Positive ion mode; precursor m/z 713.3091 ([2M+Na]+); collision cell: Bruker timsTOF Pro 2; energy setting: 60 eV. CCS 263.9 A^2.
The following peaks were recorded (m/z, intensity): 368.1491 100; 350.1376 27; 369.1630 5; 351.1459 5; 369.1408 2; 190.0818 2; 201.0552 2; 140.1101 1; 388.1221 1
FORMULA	C17H20FN5O2
SMILES	CC(C)C(C(=O)Nc1nc(-c2ccccc2F)n[nH]1)N1CCCC1=O
